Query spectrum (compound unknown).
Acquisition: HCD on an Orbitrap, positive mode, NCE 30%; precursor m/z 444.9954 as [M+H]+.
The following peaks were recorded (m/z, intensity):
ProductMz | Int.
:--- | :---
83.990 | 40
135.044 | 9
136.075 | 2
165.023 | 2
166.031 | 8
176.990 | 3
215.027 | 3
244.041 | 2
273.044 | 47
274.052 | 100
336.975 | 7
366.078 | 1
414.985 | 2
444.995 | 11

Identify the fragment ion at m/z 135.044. C8H7O2+
Predicted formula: C18H13BrN4O3S
Unsaturation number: 14
Notes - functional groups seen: benzene ring; aryl bromide
Report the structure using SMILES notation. n1nc2sc(C3COc4ccccc4O3)nn2c1COc1ccc(Br)cc1
